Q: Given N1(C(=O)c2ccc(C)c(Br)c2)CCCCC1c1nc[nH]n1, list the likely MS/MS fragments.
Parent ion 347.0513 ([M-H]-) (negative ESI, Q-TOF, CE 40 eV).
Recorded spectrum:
211.972  28% = C8H7BrNO-; 177.078  9% = C8H9N4O-; 134.072  82% = C7H8N3-; 122.071  13% = C6H8N3-; 118.041  23% = C6H4N3-; 107.050  2%; 82.040  5% = C3H4N3-; 78.918  100% = Br-
